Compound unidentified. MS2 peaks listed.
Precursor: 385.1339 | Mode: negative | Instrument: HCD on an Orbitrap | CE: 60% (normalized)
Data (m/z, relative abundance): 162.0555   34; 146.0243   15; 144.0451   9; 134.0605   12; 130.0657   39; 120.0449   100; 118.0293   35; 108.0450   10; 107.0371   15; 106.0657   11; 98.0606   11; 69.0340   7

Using [M-H]-, the arithmetic 385.1339 + 1.0073 gives 386.1412 Da for M.
Of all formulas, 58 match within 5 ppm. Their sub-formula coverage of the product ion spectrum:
C19H22N4O3S -0.2 ppm, 100%
C18H24ClFN2O4 +0.8 ppm, 100%
C17H24FN2O5P +1.3 ppm, 100%
C16H20F2N4O5 +2.6 ppm, 100%
Both C19H22N4O3S and C16H20F2N4O5 account for the product ions equally. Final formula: C19H22N4O3S (-0.2 ppm, RDBE 11).
With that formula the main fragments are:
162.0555 C9H8NO2-, loss of C10H13N3OS
146.0243 C8H4NO2-, loss of C11H17N3OS
134.0605 C8H8NO-, loss of C11H13N3O2S
130.0657 C9H8N-, loss of C10H13N3O3S
120.0449 C7H6NO-, loss of C12H15N3O2S
118.0293 C7H4NO-, loss of C12H17N3O2S
108.0450 C6H6NO-, loss of C13H15N3O2S
106.0657 C7H8N-, loss of C12H13N3O3S
98.0606 C5H8NO-, loss of C14H13N3O2S
The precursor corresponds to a C19H22N4O3S species with structure CC1Oc2ccccc2N(CC(=O)NC2CCN(c3nccs3)CC2)C1=O.
